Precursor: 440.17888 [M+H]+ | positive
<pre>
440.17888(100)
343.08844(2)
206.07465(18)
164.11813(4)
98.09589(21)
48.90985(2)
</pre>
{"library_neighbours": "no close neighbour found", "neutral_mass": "439.1719", "candidate_formulas": "C21H24F3N3O4 (-0.7 ppm), C19H23F6N3O2 (+4.9 ppm), C19H32ClF2N3S2 (+5.0 ppm); 98 CHNOPSFCl formulas within 5 ppm", "formula": "C21H24F3N3O4", "rdbe": "10", "smiles": "COc1cn(CC(=O)Nc2ccc(OC(F)(F)F)cc2)c(CN2CCCCC2)cc1=O", "instrument": "Orbitrap ID-X", "collision_energy": "NCE 20"}
